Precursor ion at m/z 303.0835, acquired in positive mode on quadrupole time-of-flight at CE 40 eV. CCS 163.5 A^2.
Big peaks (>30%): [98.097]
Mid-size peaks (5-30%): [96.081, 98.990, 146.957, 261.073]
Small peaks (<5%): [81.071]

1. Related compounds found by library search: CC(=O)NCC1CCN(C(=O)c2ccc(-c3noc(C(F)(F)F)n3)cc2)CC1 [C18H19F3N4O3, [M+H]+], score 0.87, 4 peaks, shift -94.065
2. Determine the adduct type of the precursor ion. [M+H]+
3. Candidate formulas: C12H10N6O4 (-0.4 ppm), C11H18Cl2F2N2O (-0.7 ppm), C12H18N2O3S2 (+1.1 ppm), C7H10F4N6O3 (+3.9 ppm); 59 CHNOPSFCl formulas within 10 ppm
4. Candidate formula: C12H18N2O3S2
5. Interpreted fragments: 261.073 C10H17N2O2S2+, 146.957 C4H3O2S2+, 98.097 C6H12N+, 96.081 C6H10N+
6. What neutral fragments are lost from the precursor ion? C2H2O (ketene) to 261.073
7. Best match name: N-[(1-acetylpiperidin-4-yl)methyl]thiophene-2-sulfonamide
8. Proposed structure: CC(=O)N1CCC(CNS(=O)(=O)c2cccs2)CC1
